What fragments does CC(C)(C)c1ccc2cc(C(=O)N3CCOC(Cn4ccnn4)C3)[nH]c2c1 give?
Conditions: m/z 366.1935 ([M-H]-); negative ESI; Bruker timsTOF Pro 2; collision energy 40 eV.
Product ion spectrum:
Big peaks (30-100%): 172.113 [C12H14N-] | Mid-size peaks (5-30%): 156.082 [C11H10N-]; 157.090 [C11H11N-]; 216.103; 237.140 [C16H17N2-]; 241.135 [C15H17N2O-]; 255.151 [C16H19N2O-] | Small peaks (0-5%): 68.025 [C2H2N3-]; 171.105 [C12H13N-]
CCS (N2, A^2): 192.4
